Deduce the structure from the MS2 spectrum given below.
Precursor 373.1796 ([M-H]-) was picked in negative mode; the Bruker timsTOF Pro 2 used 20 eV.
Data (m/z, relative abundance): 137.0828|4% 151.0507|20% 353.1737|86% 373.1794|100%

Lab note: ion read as [M-H]-, so M = 373.1796 + 1.0073 = 374.1869 Da.
Mass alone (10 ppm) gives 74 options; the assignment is C18H23FN6O2, error +0.6 ppm, RDBE 10.
Fragment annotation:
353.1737 C18H21N6O2-, loss of hydrogen fluoride (FH)
151.0507 C7H7N2O2-, loss of C11H15FN4
137.0828 C6H9N4-, loss of C12H13FN2O2
Fragmentation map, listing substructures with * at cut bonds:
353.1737 *C1CC(CN(C)C(=O)c2ncccc2O)N(c2ccnc(N(C)C)n2)C1
151.0507 *N(C)C(=O)c1ncccc1O
137.0828 *N(*)c1ccnc(N(C)C)n1
Match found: C18H23FN6O2 / CN(CC1CC(F)CN1c1ccnc(N(C)C)n1)C(=O)c1ncccc1O
Closely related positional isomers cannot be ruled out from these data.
